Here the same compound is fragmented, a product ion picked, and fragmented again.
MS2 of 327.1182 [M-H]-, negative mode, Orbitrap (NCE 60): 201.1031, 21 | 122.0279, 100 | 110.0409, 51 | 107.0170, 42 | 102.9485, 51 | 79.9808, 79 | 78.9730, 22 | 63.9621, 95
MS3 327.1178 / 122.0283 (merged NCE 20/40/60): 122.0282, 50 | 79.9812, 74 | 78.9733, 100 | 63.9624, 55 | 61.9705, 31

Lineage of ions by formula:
C15H20FN2O3S-, minus C12H12FNO gives C3H8NO2S-
Formula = C15H21FN2O3S
Smiles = CCCS(=O)(=O)N1CCC(C(=O)Nc2ccccc2F)CC1
